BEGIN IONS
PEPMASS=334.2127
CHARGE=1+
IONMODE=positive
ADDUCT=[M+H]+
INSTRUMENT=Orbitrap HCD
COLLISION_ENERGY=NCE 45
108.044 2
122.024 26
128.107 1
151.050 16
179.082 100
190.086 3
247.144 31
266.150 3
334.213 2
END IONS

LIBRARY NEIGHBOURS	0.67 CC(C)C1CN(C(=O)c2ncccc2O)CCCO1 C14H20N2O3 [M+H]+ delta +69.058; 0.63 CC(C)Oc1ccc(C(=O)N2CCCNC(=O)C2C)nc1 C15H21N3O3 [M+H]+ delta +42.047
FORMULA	C18H27N3O3
FRAGMENTS	247.144 C14H19N2O2+; 179.082 C9H11N2O2+; 122.024 C6H4NO2+
SMILES	c1cc(C(=O)NCCCN2CCOCC2)cc(OC2CCCC2)n1
